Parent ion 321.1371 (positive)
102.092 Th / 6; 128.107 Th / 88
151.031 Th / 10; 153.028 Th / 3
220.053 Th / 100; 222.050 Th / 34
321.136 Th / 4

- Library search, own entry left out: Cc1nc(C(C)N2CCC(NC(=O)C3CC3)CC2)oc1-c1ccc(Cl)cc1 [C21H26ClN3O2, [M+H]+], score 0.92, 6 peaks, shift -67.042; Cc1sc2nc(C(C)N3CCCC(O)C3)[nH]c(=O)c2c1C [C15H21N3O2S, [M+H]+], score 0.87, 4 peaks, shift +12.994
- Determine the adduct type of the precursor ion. [M+H]+
- Neutral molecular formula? C17H21ClN2O2
- Connectivity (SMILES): Cc1nc(C(C)N2CC(C)C(O)C2)oc1-c1ccc(Cl)cc1
- MS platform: Bruker timsTOF Pro 2
- Collision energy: 20 eV
- CCS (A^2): 182.7
